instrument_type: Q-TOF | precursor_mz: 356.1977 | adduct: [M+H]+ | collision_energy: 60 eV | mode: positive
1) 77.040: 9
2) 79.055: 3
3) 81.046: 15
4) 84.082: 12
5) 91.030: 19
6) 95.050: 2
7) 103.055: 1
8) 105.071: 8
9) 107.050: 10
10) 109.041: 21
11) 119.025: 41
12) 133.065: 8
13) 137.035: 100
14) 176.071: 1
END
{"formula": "C20H25N3O3", "smiles": "CC(C)Oc1ncccc1NC(=O)N1CCC(Oc2ccccc2)CC1"}
